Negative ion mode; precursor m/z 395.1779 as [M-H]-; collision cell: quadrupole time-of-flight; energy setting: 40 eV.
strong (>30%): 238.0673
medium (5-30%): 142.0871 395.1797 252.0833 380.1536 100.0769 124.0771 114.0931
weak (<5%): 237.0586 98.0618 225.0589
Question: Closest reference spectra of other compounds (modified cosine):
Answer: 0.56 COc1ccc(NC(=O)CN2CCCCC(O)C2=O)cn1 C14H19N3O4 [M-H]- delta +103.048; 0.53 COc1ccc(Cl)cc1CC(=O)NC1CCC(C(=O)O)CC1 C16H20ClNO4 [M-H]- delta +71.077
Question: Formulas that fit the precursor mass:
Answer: C17H33ClN2O4S (+0.6 ppm), C23H25FN2O3 (+0.6 ppm), C11H25F5N8S (+2.2 ppm), C21H25ClN6 (+5.7 ppm), C13H29N6O6P (-8.7 ppm); 94 CHNOPSFCl formulas within 10 ppm
Question: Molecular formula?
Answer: C23H25FN2O3
Question: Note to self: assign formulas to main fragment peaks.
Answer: 252.0833 C16H11FNO-, 238.0673 C15H9FNO-, 142.0871 C7H12NO2-
Question: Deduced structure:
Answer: COc1ccc(-c2[nH]c3ccc(F)cc3c2CCC(=O)NCC2CCCO2)cc1
